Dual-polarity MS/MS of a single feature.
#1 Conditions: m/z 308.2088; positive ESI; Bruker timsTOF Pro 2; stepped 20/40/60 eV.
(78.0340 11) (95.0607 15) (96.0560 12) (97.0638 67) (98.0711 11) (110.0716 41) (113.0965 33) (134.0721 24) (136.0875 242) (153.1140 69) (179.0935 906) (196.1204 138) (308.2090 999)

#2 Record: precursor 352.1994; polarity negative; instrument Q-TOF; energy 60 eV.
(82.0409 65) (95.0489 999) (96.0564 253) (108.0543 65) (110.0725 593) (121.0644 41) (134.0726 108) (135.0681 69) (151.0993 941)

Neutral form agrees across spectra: 307.2015 from 308.2088 as [M+H]+, 307.2012 from 352.1994 as [M+HCOO]-.
Formula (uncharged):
C15H25N5O2
Major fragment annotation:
from the [M+HCOO]- precursor, 151.0993 C7H11N4-, 134.0726 C7H8N3-, 110.0725 C5H8N3-, 96.0564 C4H6N3-, 95.0489 C6H7O-
Enter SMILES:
CCCC1(NC(=O)NC2CCc3nc(C)nn3C2)CCOC1
